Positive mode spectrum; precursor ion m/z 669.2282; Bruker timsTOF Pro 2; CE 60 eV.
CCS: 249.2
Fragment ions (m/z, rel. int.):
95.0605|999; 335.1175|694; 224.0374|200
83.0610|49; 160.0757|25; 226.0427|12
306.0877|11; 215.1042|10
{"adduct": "[2M+H]+", "formula": "C15H18N4O3S", "smiles": "C=CCNS(=O)(=O)c1ccc(C(=O)NCc2nccn2C)cc1"}
